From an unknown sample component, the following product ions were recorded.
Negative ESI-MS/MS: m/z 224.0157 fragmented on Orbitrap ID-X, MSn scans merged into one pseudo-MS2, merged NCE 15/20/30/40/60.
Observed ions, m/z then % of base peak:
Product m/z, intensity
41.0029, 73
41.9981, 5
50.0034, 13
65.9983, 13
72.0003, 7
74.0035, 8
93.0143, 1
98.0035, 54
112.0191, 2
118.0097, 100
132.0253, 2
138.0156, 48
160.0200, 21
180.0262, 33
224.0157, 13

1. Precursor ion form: [M-H]-
2. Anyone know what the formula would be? C10H5F2NO3
3. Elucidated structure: C(=O)(O)c1cc(-c2cc(F)ccc2F)no1
